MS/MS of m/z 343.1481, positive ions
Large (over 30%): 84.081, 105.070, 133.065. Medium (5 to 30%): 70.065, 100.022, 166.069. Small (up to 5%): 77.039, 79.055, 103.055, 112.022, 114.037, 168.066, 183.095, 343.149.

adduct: [M+H]+
neutral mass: 342.1402
candidate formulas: C19H22N2O2S (+1.8 ppm), C11H18N8O5 (+2.4 ppm), C9H23FN8OS2 (-3.5 ppm), C11H27ClN6S2 (-5.5 ppm); 65 CHNOPSFCl formulas within 10 ppm
formula: C19H22N2O2S
fragments: 133.065 C9H9O+, 105.070 C8H9+, 84.081 C5H10N+
diagnostic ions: 84.081 = tetrahydropyridinium (piperidine type)
smiles: Cc1csc(C2CCCCN2C(=O)C2CCOc3ccccc32)n1
instrument: Bruker timsTOF Pro 2
collision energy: 40 eV
ccs: 175.6
